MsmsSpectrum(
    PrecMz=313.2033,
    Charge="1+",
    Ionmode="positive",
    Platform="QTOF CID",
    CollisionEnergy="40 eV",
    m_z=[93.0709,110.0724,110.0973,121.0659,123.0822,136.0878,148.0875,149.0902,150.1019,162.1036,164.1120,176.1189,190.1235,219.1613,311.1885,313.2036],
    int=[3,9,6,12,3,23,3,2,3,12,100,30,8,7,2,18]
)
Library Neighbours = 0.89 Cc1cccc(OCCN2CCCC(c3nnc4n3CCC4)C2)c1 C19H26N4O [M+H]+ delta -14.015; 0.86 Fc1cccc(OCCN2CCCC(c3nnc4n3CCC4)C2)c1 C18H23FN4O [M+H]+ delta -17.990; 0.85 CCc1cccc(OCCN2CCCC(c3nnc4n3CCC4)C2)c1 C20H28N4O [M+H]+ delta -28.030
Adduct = [M+H]+
Formula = C18H24N4O
Smiles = c1ccc(OCCN2CCCC(c3nnc4n3CCC4)C2)cc1
Name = 1-(2-phenoxyethyl)-3-{5H,6H,7H-pyrrolo[2,1-c][1,2,4]triazol-3-yl}piperidine
